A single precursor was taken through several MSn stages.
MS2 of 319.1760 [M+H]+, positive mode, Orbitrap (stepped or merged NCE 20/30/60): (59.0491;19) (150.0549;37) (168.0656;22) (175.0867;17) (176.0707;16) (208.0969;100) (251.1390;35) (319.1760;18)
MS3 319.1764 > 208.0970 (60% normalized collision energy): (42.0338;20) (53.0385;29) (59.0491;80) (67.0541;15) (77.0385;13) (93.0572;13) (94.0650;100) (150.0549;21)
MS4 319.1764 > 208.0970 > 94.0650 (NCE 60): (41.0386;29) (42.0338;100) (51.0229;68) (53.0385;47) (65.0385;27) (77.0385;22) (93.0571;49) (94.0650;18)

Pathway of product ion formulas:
C16H23N4O3+ -(C5H9N3)-> C11H14NO3+ -(C5H6O3)-> C6H8N+
Question: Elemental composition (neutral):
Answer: C16H22N4O3
Question: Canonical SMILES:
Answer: COCCn1c(C)cc(C)c(C(=O)NCCn2cccn2)c1=O
